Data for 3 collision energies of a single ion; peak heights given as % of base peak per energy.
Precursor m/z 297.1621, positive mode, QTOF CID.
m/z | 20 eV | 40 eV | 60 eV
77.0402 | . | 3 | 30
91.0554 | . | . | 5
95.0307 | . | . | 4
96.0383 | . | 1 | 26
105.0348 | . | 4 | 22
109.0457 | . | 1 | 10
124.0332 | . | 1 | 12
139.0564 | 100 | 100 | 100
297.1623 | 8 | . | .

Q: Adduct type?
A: [M+H]+
Q: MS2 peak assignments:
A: 139.0564 C8H8FO+; 124.0332 C7H5FO+; 109.0457 C7H6F+; 96.0383 C6H5F+
Q: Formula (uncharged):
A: C15H21FN2O3
Q: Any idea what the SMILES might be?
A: COc1ccc(CNCC2(C(N)=O)CCOCC2)cc1F
